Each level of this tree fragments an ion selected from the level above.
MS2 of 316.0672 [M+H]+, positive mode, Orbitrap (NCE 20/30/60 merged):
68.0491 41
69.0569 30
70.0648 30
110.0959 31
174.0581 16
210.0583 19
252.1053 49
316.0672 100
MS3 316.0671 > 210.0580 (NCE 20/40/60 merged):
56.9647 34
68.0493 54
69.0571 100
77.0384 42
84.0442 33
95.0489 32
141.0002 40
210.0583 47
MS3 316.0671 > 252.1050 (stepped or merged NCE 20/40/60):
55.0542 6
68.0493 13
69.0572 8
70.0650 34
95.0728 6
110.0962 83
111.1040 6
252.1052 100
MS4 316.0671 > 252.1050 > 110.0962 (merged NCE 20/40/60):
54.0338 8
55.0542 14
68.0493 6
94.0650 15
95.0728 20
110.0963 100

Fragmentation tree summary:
C13H18NO4S2+ -(C3H6O2S)-> C10H12NO2S+
Q: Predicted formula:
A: C13H17NO4S2
Q: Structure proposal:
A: O=S(=O)(c1ccccc1)C1CCN(S(=O)(=O)C2CC2)C1
